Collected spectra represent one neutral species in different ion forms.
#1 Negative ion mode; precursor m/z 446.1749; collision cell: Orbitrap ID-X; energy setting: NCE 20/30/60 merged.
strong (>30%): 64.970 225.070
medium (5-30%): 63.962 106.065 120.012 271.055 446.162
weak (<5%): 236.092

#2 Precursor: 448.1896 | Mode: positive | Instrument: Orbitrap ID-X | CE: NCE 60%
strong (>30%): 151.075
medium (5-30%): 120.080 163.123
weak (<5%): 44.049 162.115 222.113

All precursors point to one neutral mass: 447.1822 from 446.1749 as [M-H]-, 447.1823 from 448.1896 as [M+H]+.
- Molecular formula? C22H29N3O5S
- Fragment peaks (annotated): from the [M+H]+ precursor, 222.113 C12H16NO3+, 163.123 C10H15N2+, 162.115 C10H14N2+, 151.075 C9H11O2+, 120.080 C8H10N+
- Deduced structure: COc1ccc(CC(=O)NCCS(=O)(=O)N2CCN(c3ccccc3)CC2)cc1OC
